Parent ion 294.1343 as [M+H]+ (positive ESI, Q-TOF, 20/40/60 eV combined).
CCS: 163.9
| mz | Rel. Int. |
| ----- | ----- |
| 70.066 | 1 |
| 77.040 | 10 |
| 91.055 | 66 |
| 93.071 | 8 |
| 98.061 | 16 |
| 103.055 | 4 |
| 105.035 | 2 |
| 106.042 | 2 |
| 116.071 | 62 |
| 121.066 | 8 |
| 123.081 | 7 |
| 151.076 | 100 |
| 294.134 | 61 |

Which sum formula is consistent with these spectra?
C15H19NO5
Assigned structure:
COc1cccc(OC)c1CC(=O)N1CCC(C(=O)O)C1
